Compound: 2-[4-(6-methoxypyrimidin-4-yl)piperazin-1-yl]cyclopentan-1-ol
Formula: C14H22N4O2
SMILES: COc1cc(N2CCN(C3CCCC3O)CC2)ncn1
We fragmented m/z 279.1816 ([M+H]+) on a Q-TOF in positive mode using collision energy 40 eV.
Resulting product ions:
ProductMz | 109.076 | 110.097 | 111.056 | 128.108 | 137.071 | 152.082 | 178.098
height | 0.140 | 0.070 | 1.000 | 0.084 | 0.258 | 0.820 | 0.292
Collision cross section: 167.3
